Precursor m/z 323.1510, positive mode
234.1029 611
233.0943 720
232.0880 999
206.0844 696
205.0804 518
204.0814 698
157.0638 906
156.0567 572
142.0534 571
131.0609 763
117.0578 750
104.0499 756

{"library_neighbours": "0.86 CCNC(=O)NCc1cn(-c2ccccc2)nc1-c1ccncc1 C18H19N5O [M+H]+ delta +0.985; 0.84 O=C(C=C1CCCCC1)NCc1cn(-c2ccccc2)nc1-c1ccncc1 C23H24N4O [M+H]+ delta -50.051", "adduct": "[M+H]+", "candidate_formulas": "C13H21F3N4S (-0.6 ppm), C15H19FN4O3 (-1.2 ppm), C18H18N4O2 (+2.3 ppm), C18H26OS2 (+3.8 ppm), C14H24ClFN2O3 (-6.9 ppm); 39 CHNOPSFCl formulas within 10 ppm", "formula": "C18H18N4O2", "name": "2-methoxy-N-{[1-phenyl-3-(pyridin-4-yl)-1H-pyrazol-4-yl]methyl}acetamide", "smiles": "COCC(=O)NCc1cn(-c2ccccc2)nc1-c1ccncc1", "instrument": "Bruker timsTOF Pro 2", "collision_energy": "60 eV", "ccs": "184.1"}
